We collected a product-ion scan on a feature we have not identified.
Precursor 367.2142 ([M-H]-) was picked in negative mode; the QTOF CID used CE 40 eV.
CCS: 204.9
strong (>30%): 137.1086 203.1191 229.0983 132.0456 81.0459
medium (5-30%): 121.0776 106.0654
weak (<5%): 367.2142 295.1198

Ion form [M-H]-; neutral M computed as 367.2142 + 1.0073 = 368.2215.
39 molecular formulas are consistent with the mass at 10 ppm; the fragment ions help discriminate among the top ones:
C21H28N4O2 +0.7 ppm, 98%
C11H26F2N10O2 +1.8 ppm, 84%
C18H29FN4O3 -2.4 ppm, 83%
C19H33N2O3P -3.8 ppm, 83%
Result: C21H28N4O2 explains the most MS/MS signal at +0.7 ppm, RDBE 10.
Interpretation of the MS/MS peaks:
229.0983 C13H13N2O2-, loss of C8H14N2
203.1191 C12H15N2O-, loss of C9H12N2O
137.1086 C8H13N2-, loss of C13H14N2O2
132.0456 C8H6NO-, loss of C13H21N3O
121.0776 C7H9N2-, loss of C14H18N2O2
106.0654 C7H8N-, loss of C14H19N3O2
81.0459 C4H5N2-, loss of C17H22N2O2
So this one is 1-(butan-2-yl)-N-{5-[(cyclopropylmethyl)carbamoyl]-2-methylphenyl}-5-methyl-1H-pyrazole-4-carboxamide, C21H28N4O2, with SMILES CCC(C)n1ncc(C(=O)Nc2cc(C(=O)NCC3CC3)ccc2C)c1C.
